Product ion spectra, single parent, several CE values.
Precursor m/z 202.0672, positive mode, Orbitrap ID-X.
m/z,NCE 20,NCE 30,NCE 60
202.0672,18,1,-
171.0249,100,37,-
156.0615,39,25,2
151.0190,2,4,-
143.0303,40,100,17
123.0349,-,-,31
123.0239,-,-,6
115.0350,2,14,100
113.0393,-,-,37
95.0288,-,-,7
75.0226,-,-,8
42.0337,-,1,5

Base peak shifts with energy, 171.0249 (C8H5F2O2+) first, then 115.0350 (C6H5F2+) at the top of the ramp.
What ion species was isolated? [M+H]+. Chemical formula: C9H9F2NO2. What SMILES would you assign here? CNC(C(=O)O)c1ccc(F)cc1F.
